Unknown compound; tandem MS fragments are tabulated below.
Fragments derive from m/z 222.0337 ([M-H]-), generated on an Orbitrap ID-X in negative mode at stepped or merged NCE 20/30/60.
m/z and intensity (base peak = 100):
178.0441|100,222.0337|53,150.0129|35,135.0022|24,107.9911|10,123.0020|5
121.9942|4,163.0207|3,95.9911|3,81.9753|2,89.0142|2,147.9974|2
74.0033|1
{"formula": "C9H9N3O2S", "smiles": "CC(Nc1ncnc2sccc12)C(=O)O"}
